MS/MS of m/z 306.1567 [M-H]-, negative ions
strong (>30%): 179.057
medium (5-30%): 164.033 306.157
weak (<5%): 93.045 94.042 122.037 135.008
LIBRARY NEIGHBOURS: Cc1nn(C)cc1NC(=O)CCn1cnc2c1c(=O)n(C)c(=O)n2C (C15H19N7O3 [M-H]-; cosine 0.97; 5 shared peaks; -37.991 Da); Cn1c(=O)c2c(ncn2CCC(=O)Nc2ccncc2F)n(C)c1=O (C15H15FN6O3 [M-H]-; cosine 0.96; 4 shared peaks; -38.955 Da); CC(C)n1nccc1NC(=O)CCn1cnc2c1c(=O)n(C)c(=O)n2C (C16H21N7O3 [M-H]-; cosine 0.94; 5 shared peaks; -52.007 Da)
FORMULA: C14H21N5O3
FRAGMENTS: 179.057 C7H7N4O2-
SMILES: O=C(NC(C)(C)C)C(C)n1cnc2c1c(=O)n(C)c(=O)n2C
INSTRUMENT: Bruker timsTOF Pro 2
COLLISION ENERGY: 20/40/60 eV combined
CCS: 175.5
